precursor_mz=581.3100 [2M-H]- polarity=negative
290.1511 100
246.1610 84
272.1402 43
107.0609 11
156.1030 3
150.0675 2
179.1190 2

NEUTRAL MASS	291.1583
FORMULA	C15H21N3O3
NAME	3-[1-(5-cyclopropyl-1H-pyrazole-3-carbonyl)piperidin-3-yl]propanoic acid
SMILES	O=C(O)CCC1CCCN(C(=O)c2cc(C3CC3)[nH]n2)C1
INSTRUMENT	Bruker timsTOF Pro 2
COLLISION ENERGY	60 eV
CCS	234.8
